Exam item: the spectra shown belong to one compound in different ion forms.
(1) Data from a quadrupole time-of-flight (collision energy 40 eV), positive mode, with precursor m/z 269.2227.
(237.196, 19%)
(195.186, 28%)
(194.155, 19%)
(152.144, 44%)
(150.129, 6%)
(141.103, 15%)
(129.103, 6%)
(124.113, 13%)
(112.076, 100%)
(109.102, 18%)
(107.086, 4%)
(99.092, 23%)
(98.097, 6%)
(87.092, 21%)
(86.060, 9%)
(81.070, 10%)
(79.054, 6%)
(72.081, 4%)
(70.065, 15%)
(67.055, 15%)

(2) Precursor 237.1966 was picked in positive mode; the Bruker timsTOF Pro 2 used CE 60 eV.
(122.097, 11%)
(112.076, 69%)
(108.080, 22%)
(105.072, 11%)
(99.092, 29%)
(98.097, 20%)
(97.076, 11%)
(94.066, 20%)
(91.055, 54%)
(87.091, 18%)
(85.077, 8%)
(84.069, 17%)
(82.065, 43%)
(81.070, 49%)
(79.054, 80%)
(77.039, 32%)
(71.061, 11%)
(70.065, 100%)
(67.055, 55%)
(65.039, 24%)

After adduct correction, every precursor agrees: 268.2154 from 269.2227 as [M+H]+, 268.2155 from 237.1966 as [M+H-CH3OH]+.
{"formula": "C15H28N2O2", "fragments": "from the [M+H]+ precursor, 195.186 C12H23N2+; 152.144 C10H18N+; 112.076 C6H10NO+; 99.092 C5H11N2+; 87.092 C4H11N2+", "smiles": "COC1(CN2CCN(C(C)=O)CC2)CCCCCC1", "name": "1-{4-[(1-methoxycycloheptyl)methyl]piperazin-1-yl}ethan-1-one"}
